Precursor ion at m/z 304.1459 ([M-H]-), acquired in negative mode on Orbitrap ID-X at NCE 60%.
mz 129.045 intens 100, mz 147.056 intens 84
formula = C19H19N3O
groups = amide, benzene ring
smiles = CCCCc1ccc(NC(=O)c2ccc3nccnc3c2)cc1
